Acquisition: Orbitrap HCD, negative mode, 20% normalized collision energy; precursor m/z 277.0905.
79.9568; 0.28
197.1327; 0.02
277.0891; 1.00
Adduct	[M-H]-
Neutral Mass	278.0977
Formula	C15H18O3S
Fragments	79.9568 O3S-
Diagnostic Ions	79.9568 = SO3 radical anion
Class	Sesquiterpenoids
Name	Gualenic acid
Smiles	c1(C)cc(S(=O)(=O)O)c2c(C)ccc(C(C)C)cc1-2
